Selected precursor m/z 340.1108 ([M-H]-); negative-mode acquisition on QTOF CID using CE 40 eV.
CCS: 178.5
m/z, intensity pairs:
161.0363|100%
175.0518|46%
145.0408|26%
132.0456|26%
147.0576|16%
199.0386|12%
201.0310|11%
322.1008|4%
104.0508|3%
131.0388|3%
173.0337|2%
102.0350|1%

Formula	C18H16FN3O3
Smiles	c12ccccc1c(=O)[nH]c(=O)n2CC(=O)NC(C)c1ccc(F)cc1
